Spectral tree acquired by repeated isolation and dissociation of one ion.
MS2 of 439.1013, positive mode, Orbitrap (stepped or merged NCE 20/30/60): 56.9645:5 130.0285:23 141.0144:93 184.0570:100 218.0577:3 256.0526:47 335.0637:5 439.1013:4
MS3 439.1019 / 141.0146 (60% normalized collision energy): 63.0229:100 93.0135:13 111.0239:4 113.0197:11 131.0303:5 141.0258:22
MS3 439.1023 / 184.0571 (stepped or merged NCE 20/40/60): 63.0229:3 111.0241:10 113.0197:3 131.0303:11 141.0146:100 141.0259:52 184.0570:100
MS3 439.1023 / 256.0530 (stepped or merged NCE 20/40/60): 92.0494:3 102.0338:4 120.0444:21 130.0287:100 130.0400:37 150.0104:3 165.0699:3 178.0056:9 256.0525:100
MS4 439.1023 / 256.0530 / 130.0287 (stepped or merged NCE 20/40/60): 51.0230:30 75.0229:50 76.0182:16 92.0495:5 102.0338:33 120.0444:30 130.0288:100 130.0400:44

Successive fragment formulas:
C24H18ClF2N2O2+, minus C17H15ClN2O gives C7H3F2O+
C24H18ClF2N2O2+, minus C15H10ClNO gives C9H8F2NO+
1. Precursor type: [M+H]+
2. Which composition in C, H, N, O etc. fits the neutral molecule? C24H17ClF2N2O2
3. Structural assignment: Cc1cc(C23c4ccccc4C(=O)N2CCN3C(=O)c2ccc(F)c(F)c2)ccc1Cl
4. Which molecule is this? (R)-VU 6008667
